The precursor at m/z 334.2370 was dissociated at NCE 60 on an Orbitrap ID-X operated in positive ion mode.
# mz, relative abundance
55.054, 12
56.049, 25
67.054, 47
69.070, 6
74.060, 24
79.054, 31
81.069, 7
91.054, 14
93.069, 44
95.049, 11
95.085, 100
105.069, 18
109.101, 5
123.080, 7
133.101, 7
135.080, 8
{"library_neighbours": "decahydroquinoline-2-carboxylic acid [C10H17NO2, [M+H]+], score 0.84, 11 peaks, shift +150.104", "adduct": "[M+H]+", "formula": "C20H31NO3", "smiles": "Cc1cccc(C)c1OCC(O)CNC1CCCC12CCOCC2"}
